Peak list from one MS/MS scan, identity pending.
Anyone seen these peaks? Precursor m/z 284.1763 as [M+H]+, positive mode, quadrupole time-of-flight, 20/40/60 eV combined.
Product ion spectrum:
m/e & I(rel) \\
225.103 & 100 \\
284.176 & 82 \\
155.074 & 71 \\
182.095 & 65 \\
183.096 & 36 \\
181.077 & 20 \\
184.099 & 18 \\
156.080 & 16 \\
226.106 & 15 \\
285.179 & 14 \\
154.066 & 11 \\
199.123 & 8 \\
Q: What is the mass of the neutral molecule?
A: 283.1685
Q: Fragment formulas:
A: 225.103 C14H13N2O+, 184.099 C12H12N2+, 181.077 C12H9N2+, 155.074 C11H9N+, 154.066 C11H8N+
Q: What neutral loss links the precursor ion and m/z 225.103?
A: C3H9N
Q: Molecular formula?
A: C17H21N3O
Q: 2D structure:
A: CC(C)NC(=O)NC(C)c1ccc(-c2ccncc2)cc1
